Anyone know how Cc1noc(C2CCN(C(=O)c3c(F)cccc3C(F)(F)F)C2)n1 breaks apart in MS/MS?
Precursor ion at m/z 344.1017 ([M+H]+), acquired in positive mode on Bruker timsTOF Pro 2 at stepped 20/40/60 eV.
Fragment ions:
163.018;0.34
191.012;1.00
324.097;0.23 C15H13F3N3O2+
344.102;0.39 C15H14F4N3O2+
